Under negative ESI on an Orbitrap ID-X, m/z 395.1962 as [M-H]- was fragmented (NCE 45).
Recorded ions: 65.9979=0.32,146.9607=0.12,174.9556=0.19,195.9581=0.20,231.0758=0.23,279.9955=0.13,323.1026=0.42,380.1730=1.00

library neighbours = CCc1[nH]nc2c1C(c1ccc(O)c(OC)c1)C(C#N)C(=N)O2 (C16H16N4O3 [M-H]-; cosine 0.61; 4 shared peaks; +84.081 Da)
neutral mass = 396.2049
formula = C23H28N2O4
neutral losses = CH3 (a methyl radical) to 380.1730
smiles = CCCCOc1ccc(C(=O)Nc2ccc(OC)c(N3CCCCC3=O)c2)cc1
